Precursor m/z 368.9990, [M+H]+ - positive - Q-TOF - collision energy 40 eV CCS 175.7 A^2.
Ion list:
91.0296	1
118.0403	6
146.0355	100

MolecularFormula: C16H9BrN4O2. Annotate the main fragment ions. 146.0355 C7H4N3O+; 118.0403 C6H4N3+. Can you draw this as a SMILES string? O=C(Oc1cnc2c(Br)cccc2c1)c1cnn2cccnc12.
